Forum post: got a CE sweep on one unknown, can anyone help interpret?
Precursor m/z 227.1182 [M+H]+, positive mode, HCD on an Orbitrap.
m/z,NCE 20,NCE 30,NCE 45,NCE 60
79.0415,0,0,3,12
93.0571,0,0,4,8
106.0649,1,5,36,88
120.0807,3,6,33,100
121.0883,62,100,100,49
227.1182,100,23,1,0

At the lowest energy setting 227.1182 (C14H15N2O+) is the base peak; at the highest, 120.0807 (C8H10N+) is.
- Annotate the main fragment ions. 121.0883 C8H11N+, 120.0807 C8H10N+, 106.0649 C7H8N+, 79.0415 C5H5N+
- Chemical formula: C14H14N2O
- Which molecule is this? metyrapone
- Canonical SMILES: CC(C)(C(=O)c1cccnc1)c1cccnc1
